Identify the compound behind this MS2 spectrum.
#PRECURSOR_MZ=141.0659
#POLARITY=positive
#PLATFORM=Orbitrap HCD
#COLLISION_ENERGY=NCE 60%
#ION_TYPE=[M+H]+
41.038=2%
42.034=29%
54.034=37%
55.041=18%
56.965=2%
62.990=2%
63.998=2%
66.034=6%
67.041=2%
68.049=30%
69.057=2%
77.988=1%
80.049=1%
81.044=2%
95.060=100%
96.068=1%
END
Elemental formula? C6H8N2O2
Proposed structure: Cn1cc(CC(=O)O)cn1
